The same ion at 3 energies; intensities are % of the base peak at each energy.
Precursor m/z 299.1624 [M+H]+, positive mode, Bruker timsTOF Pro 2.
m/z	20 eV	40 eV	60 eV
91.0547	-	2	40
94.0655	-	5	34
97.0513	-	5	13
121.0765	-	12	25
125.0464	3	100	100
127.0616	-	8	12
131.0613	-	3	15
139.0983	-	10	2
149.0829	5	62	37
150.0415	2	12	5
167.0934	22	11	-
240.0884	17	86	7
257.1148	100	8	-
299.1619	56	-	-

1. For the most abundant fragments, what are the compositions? 257.1148 C12H13N6O+, 240.0884 C12H10N5O+, 150.0415 C5H4N5O+, 131.0613 C8H7N2+, 97.0513 C3H5N4+, 91.0547 C7H7+
2. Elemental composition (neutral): C15H18N6O
3. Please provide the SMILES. Cc1ccc(-c2noc(-c3c(NC(C)C)n[nH]c3N)n2)cc1
4. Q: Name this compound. 4-[3-(4-methylphenyl)-1,2,4-oxadiazol-5-yl]-N3-(propan-2-yl)-1H-pyrazole-3,5-diamine
